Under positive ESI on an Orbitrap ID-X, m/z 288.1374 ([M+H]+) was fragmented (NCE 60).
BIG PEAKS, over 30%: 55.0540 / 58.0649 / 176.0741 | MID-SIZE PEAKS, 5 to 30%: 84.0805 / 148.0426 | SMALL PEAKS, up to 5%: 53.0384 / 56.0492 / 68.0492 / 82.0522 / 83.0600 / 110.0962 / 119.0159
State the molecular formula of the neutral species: C12H21N3O3S. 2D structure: S1(=O)(=O)CCC(N(CC)Cc2noc(CCC)n2)C1.
